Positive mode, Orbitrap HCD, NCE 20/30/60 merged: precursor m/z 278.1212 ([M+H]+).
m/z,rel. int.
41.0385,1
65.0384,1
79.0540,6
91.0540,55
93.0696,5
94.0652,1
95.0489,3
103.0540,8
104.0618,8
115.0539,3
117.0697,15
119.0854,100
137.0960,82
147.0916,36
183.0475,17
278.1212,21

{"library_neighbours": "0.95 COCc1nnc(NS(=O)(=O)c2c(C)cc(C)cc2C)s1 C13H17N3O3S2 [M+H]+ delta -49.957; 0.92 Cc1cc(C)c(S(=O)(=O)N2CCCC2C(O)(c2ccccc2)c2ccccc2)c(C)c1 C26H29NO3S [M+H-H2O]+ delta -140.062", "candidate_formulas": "C9H18F3NO5 (+0.8 ppm), C15H19NO2S (+1.0 ppm), C12H20FNO3S (-3.1 ppm); 8 CHNOPSFCl formulas within 5 ppm", "formula": "C15H19NO2S", "fragments": "183.0475 C9H11O2S+, 119.0854 C9H11+, 117.0697 C9H9+, 104.0618 C8H8+, 103.0540 C8H7+, 79.0540 C6H7+", "rdbe": "7", "smiles": "Cc1cc(C)c(S(=O)(=O)n2cc(C)cc2C)c(C)c1"}
